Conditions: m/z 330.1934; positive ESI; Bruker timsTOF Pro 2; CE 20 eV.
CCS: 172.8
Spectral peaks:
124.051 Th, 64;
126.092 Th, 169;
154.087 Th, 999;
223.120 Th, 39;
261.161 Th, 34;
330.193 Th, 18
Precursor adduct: [M+H]+
What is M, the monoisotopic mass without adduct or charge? 329.1852
Which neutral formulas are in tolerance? C17H23N5O2 (+2.9 ppm), C12H23F4N5O (+6.8 ppm), C14H24F5N3 (-8.9 ppm), C10H28FN7S2 (+9.0 ppm); 25 CHNOPSFCl formulas within 10 ppm
What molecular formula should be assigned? C17H23N5O2
Which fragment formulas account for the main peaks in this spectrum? 261.161 C15H21N2O2+; 223.120 C10H15N4O2+; 154.087 C8H12NO2+; 126.092 C7H12NO+; 124.051 C5H6N3O+
Precursor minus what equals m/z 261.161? C2H3N3
What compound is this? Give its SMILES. CCCN(CC(=O)Nc1ccccc1C)C(=O)CCn1cncn1
Compound: N-{[(2-methylphenyl)carbamoyl]methyl}-N-propyl-3-(1H-1,2,4-triazol-1-yl)propanamide
